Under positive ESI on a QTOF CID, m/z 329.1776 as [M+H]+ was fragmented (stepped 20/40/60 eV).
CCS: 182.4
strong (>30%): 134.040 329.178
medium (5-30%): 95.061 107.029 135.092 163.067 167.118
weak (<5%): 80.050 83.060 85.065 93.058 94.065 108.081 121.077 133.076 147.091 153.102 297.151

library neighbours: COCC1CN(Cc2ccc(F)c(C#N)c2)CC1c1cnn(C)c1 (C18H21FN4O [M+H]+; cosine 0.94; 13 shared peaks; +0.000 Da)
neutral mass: 328.1699
formula: C18H21FN4O
fragments: 167.118 C9H15N2O+; 163.067 C9H8FN2+; 134.040 C8H5FN+
smiles: c1c(C2CN(Cc3cc(C#N)ccc3F)CC2COC)cnn1C
